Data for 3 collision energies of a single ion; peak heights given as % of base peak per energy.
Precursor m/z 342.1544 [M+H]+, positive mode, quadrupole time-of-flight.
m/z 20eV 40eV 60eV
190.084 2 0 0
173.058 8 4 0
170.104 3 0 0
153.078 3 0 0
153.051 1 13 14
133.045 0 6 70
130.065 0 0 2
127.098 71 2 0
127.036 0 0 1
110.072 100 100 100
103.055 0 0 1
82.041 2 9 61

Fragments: 153.051 C9H7F2+, 133.045 C9H6F+, 127.098 C5H11N4+
Formula: C15H18F3N5O
Smiles: FC(F)(F)c1ccccc1C(C)NC(=O)NCc1cnn(CC)n1
